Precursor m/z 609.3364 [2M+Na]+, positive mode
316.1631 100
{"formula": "C15H23N3O3", "fragments": "316.1631 C15H23N3NaO3+", "smiles": "N1(C(=O)Cn2nc(C)c(C(=O)OC)c2C)CCCCC1C", "instrument": "Bruker timsTOF Pro 2", "collision_energy": "20 eV", "ccs": "245.7"}
